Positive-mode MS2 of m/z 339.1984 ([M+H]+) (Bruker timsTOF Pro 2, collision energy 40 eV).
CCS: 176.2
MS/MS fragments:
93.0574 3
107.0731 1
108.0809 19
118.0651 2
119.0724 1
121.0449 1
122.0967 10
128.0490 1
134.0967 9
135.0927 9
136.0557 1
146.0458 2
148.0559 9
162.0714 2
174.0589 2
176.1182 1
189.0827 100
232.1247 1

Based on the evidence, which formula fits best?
C20H23FN4
Structure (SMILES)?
CCc1cnccc1C(C)NCc1cn(-c2cccc(F)c2)nc1C
What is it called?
[1-(3-ethylpyridin-4-yl)ethyl]({[1-(3-fluorophenyl)-3-methyl-1H-pyrazol-4-yl]methyl})amine
